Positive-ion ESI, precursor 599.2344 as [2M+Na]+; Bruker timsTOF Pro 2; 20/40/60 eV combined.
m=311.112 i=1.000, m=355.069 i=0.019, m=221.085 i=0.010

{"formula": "C14H16N4O3", "precursor_ion": "C28H32N8NaO6+", "fragments": "311.112 C14H16N4NaO3+"}
